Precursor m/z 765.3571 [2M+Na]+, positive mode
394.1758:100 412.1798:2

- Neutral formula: C20H25N3O4
- Formula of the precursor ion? C40H50N6NaO8+
- MS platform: Bruker timsTOF Pro 2
- Energy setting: 40 eV
- CCS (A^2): 272.4
